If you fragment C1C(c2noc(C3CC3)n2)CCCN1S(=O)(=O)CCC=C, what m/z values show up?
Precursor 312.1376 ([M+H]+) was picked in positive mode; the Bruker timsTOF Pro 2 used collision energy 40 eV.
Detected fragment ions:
126.1034 100 C6H12N3+
180.1502 41
164.0825 35 C8H10N3O+
96.0568 22
165.0896 21
194.1298 19 C10H16N3O+
125.0955 11
124.0875 9 C6H10N3+
192.1138 8 C10H14N3O+
109.0765 7 C6H9N2+
163.1241 5 C10H15N2+
138.1034 4 C7H12N3+
CCS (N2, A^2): 167.3
